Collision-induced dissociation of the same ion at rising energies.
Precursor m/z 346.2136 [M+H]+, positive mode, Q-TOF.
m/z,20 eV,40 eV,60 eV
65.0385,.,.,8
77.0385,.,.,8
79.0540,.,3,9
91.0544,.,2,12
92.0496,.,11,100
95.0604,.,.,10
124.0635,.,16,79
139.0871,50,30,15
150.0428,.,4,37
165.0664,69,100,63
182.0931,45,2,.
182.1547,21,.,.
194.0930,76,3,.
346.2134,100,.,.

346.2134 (C19H28N3O3+) dominates at low energy and 92.0496 (C6H6N+) at high energy.
Question: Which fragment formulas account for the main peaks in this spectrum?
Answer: 194.0930 C9H12N3O2+, 182.1547 C11H20NO+, 182.0931 C8H12N3O2+, 165.0664 C8H9N2O2+, 150.0428 C7H6N2O2+, 139.0871 C7H11N2O+, 124.0635 C6H8N2O+, 92.0496 C6H6N+
Question: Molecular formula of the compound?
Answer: C19H27N3O3
Question: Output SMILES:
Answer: C1N(C(=O)Nc2nc(C)ccc2OC)C(C2CCOCC2)C12CCC2
